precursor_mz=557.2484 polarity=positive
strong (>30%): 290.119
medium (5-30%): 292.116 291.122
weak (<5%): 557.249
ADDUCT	[2M+Na]+
FORMULA	C14H21NO2S
FRAGMENTS	290.119 C14H21NNaO2S+
INSTRUMENT	Bruker timsTOF Pro 2
COLLISION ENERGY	20 eV
CCS	246.3
